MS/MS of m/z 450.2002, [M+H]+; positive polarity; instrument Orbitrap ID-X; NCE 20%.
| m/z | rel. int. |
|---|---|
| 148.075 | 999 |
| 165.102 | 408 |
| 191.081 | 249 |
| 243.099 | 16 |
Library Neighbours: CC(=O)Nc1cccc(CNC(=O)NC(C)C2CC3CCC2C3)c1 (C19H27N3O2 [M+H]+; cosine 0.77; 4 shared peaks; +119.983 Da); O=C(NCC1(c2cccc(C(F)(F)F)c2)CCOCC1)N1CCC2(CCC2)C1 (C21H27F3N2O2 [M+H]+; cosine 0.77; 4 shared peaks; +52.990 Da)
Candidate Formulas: C23H26F3N3O3 (+0.7 ppm), C14H33Cl2N7O5 (+2.0 ppm), C23H29F2N3O2S (-4.3 ppm); 86 CHNOPSFCl formulas within 5 ppm
Formula: C23H26F3N3O3
Fragments: 191.081 C10H11N2O2+; 165.102 C9H13N2O+; 148.075 C9H10NO+
Rdbe: 11
Smiles: O=C(NCc1cc2c([nH]c1=O)CCC2)NC(c1cccc(C(F)(F)F)c1)C1CCOCC1
